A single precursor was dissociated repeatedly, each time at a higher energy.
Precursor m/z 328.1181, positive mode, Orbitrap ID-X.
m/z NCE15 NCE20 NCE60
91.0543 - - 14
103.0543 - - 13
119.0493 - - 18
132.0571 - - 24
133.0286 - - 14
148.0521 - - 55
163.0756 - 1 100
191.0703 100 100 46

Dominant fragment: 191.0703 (C11H11O3+) at low energy, 163.0756 (C10H11O2+) at high energy.
Adduct: [M+H]+
Fragments: 191.0703 C11H11O3+; 163.0756 C10H11O2+; 148.0521 C9H8O2+; 133.0286 C8H5O2+; 132.0571 C9H8O+; 119.0493 C8H7O+; 103.0543 C8H7+; 91.0543 C7H7+
Formula: C18H17NO5
Smiles: COc1ccc(C=CC(=O)Nc2ccccc2C(=O)O)cc1OC
Name: tranilast
